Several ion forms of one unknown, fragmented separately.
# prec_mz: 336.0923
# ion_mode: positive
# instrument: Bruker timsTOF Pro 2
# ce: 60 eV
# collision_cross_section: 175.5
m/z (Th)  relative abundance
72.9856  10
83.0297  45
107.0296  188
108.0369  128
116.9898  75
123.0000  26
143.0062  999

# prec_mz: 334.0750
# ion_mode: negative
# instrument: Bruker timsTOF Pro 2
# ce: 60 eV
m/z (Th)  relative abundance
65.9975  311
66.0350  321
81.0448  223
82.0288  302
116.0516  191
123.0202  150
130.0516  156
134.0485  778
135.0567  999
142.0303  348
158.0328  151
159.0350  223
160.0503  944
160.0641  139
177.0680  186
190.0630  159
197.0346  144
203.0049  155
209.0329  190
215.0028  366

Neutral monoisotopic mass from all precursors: 335.0850 from 336.0923 as [M+H]+, 335.0823 from 334.0750 as [M-H]-.
From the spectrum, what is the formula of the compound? C16H15ClFN3O2
Product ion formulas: from the [M-H]- precursor, 160.0503 C8H6N3O-, 123.0202 C5H3N2O2-, 81.0448 C4H5N2-
Write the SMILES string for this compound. CN(Cc1c(F)cccc1Cl)C(=O)c1cc(=O)[nH]c(C2CC2)n1
